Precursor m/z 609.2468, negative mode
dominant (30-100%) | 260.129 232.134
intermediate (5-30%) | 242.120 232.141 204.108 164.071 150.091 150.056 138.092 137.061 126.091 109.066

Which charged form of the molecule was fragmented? [2M-H]-. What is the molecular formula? C16H19NO5. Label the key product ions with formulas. 260.129 C15H18NO3-, 232.134 C14H18NO2-, 109.066 C7H9O-. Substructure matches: carboxylic acid, amide, furan. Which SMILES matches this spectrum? O=C(O)C1c2ccoc2CCN1C(=O)C1OCC2CCCC21. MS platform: Bruker timsTOF Pro 2. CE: 60 eV. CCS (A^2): 235.0.
